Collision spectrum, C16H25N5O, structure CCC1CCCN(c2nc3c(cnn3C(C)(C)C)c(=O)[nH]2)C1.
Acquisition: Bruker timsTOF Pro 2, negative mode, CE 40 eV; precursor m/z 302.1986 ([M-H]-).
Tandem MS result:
{"m_z": [246.1359,302.1973,216.0892,133.0161,272.1530,174.0426,245.1287,188.0575,244.1203,106.0174],
 "intensity": [1.00,0.42,0.21,0.13,0.04,0.04,0.03,0.03,0.02,0.02],
 "ion": ["C12H16N5O-","C16H24N5O-","C10H10N5O-","C5HN4O-","C14H18N5O-","C7H4N5O-","C12H15N5O-","C8H6N5O-","C12H14N5O-",""]}
